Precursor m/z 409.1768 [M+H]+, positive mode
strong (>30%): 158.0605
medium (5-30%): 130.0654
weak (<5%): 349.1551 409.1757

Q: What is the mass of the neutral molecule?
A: 408.1685
Q: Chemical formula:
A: C23H24N2O5
Q: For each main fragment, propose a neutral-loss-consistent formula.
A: 349.1551 C21H21N2O3+; 158.0605 C10H8NO+; 130.0654 C9H8N+
Q: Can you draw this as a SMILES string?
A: COc1cc2c(cc1OC)C(CC(=O)O)N(C(=O)c1cn(C)c3ccccc13)CC2
Q: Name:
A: 2-[6,7-dimethoxy-2-(1-methyl-1H-indole-3-carbonyl)-1,2,3,4-tetrahydroisoquinolin-1-yl]acetic acid
Q: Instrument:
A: Bruker timsTOF Pro 2
Q: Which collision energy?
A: stepped 20/40/60 eV
Q: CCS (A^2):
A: 202.1
